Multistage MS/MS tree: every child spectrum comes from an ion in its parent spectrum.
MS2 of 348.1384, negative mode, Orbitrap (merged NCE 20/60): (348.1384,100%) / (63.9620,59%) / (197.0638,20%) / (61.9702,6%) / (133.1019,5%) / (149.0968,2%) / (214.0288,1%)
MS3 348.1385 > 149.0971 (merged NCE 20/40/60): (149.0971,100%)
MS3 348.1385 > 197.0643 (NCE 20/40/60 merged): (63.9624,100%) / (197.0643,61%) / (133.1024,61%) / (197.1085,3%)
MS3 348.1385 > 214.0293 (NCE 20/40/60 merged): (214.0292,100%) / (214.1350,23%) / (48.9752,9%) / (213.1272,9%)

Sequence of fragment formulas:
C17H22N3O3S- -(C7H9N3O)-> C10H13O2S-
C17H22N3O3S- -(C10H14)-> C7H8N3O3S-
Q: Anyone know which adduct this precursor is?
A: [M-H]-
Q: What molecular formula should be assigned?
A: C17H23N3O3S
Q: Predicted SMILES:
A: Cc1cc(C)c(C)c(S(=O)(=O)Nc2cnn(C3CCOC3)c2)c1C
